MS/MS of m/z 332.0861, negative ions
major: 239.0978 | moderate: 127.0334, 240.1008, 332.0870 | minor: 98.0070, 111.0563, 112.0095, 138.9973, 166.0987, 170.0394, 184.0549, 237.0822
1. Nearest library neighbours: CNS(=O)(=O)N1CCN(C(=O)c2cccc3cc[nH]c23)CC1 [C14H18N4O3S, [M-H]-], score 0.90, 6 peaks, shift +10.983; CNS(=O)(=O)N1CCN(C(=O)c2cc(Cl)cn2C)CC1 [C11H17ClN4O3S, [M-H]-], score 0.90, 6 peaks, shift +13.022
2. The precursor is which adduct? [M-H]-
3. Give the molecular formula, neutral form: C11H19N5O3S2
4. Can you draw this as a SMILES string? CNc1snc(C)c1C(=O)N1CCN(S(=O)(=O)NC)CC1
5. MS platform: Bruker timsTOF Pro 2
6. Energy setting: 20/40/60 eV combined
7. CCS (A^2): 168.2
